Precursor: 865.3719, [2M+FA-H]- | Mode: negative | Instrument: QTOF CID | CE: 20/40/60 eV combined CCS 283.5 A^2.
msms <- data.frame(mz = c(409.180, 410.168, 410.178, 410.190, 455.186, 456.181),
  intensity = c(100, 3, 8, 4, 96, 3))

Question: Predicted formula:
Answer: C20H30N2O5S
